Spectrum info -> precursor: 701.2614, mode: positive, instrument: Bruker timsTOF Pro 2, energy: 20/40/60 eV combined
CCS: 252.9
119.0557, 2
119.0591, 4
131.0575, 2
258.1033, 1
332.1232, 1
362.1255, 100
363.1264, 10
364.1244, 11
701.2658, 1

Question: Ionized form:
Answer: [2M+Na]+
Question: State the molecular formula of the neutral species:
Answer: C14H21N5O3S
Question: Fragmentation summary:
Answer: 362.1255 C14H21N5NaO3S+; 119.0591 C5H8N2Na+
Question: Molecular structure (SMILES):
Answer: Cn1cc(S(=O)(=O)NC2CCOC2c2cnn(CC)c2)nc1C
